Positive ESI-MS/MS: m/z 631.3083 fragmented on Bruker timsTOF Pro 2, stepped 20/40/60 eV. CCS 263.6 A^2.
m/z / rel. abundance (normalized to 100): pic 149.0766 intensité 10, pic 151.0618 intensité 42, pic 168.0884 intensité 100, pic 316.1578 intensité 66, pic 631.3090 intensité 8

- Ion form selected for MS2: [2M+H]+
- Top-ranked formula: C16H18FN5O
- Which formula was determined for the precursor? C32H37F2N10O2+
- rdbe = 10
- Any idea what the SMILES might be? O=C(NC1CCCc2ccc(F)cc21)c1nc2n(n1)CCCN2
- Known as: N-[(1R)-7-fluoro-1,2,3,4-tetrahydronaphthalen-1-yl]-4H,5H,6H,7H-[1,2,4]triazolo[1,5-a]pyrimidine-2-carboxamide
